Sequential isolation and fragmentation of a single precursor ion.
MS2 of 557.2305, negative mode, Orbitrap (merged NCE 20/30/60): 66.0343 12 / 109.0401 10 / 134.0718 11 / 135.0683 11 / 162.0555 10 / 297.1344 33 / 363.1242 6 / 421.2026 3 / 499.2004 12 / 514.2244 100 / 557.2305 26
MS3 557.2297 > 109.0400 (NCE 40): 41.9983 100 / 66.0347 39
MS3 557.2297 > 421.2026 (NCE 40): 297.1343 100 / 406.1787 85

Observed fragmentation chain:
C30H30FN6O4- -(C25H25FN4O3)-> C5H5N2O-
How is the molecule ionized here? [M-H]-
Chemical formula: C30H31FN6O4
Candidate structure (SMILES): COc1c(C)cc(NC(=O)c2nn(Cc3ccc(F)cc3)c3c2CN(C(=O)c2ccc[nH]2)CC3(C)C(N)=O)cc1C
